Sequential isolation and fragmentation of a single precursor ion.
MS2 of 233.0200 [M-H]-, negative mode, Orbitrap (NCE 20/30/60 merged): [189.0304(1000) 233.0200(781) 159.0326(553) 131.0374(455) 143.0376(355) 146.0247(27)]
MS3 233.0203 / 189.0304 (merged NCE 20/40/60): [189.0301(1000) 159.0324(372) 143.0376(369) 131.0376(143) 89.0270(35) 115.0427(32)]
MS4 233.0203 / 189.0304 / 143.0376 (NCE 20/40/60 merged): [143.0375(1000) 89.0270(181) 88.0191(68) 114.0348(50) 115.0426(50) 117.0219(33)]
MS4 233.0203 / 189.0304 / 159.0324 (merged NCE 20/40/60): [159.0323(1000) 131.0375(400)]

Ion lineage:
C10H5N2O5-, minus CO2 gives C9H5N2O3-, minus NO2 gives C9H5NO-
C10H5N2O5-, minus CO2 gives C9H5N2O3-, minus NO gives C9H5NO2-
formula: C10H6N2O5
class: Organoheterocyclic compounds > Quinolines and derivatives > Quinoline carboxylic acids
smiles: c1ccc([N+](=O)[O-])c2[nH]cc(C(=O)O)c(=O)c12
